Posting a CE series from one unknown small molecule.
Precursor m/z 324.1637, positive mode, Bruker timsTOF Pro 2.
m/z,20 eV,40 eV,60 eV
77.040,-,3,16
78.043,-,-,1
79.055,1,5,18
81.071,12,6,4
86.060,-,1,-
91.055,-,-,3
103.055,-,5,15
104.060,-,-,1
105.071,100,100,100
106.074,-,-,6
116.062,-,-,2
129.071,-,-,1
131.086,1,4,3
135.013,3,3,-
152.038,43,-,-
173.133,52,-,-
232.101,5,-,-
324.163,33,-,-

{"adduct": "[M+H]+", "fragments": "173.133 C13H17+, 152.038 C4H10NO3S+, 105.071 C8H9+, 103.055 C8H7+, 81.071 C6H9+, 79.055 C6H7+, 77.040 C6H5+", "formula": "C17H25NO3S", "name": "2-methanesulfonyl-N-{[1-(3-methylphenyl)cyclopentyl]methyl}propanamide", "smiles": "Cc1cccc(C2(CNC(=O)C(C)S(C)(=O)=O)CCCC2)c1"}
